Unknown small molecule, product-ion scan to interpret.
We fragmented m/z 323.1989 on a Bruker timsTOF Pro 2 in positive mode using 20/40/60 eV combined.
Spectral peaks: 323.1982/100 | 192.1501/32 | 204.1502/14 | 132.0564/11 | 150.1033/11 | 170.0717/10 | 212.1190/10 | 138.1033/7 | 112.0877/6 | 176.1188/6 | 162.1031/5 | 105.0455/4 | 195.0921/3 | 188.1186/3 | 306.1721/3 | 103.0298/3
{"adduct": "[M+H]+", "formula": "C18H22N6", "groups": "aniline nitrogen; nitrile; pyridine; pyrrolidine", "smiles": "CC(C)c1n[nH]c(C2CN(c3ncccc3C#N)CC2C2CC2)n1"}
